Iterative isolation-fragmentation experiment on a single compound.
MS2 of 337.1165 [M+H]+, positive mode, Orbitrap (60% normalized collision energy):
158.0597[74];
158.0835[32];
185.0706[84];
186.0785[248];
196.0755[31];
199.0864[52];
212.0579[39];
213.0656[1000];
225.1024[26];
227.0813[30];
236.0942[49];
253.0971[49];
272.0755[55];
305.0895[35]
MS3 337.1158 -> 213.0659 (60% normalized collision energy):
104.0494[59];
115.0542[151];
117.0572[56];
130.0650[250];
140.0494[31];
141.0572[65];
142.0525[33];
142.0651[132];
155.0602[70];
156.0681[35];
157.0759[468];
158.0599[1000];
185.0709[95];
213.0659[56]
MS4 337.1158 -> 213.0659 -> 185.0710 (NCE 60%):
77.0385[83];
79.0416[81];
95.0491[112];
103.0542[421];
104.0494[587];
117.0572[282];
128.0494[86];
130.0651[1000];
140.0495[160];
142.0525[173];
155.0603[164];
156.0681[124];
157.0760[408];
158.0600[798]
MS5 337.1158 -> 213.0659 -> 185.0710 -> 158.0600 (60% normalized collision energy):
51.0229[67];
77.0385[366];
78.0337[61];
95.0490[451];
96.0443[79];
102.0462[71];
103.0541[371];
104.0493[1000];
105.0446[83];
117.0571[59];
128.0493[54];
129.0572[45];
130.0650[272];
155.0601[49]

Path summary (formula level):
C17H16F3N2O2+ -(C5H7F3)-> C12H9N2O2+ -(CO)-> C11H9N2O+ -(CHN)-> C10H8NO+
Q: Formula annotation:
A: C17H15F3N2O2
Q: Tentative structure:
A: COc1ccc(-c2cccnc2)cc1NC(=O)C1(C(F)(F)F)CC1
